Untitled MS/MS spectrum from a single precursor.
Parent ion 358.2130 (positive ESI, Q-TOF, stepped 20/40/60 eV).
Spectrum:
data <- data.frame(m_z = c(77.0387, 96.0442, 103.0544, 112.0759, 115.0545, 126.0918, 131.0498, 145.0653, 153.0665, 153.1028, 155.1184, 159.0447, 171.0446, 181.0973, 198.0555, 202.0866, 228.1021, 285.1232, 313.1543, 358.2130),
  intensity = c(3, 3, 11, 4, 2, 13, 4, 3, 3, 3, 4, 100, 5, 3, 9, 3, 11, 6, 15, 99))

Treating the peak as [M+H]+ leaves a neutral of 358.2130 - 1.0073 = 357.2057 Da.
A 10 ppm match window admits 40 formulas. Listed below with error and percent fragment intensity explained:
C13H27N9OS -0.6 ppm, 93%
C20H27N3O3 +1.3 ppm, 100%
C15H28ClN7O +3.7 ppm, 96%
With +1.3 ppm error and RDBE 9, C20H27N3O3 fits the fragments better than the alternatives.
The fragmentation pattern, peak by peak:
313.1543 C18H21N2O3+, loss of dimethylamine or ethylamine (C2H7N)
285.1232 C16H17N2O3+, loss of C4H11N
228.1021 C14H14NO2+, loss of C6H14N2O
198.0555 C12H8NO2+, loss of C8H20N2O
171.0446 C11H7O2+, loss of C9H21N3O
159.0447 C10H7O2+, loss of C10H21N3O
155.1184 C8H15N2O+, loss of C12H13NO2
126.0918 C7H12NO+, loss of C13H16N2O2
103.0544 C8H7+, loss of C12H21N3O3
Pretty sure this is c12ccccc1oc(C(=O)N1CCC(N3CCOCC3)C1)c2CN(C)C - formula checks out as C20H27N3O3.
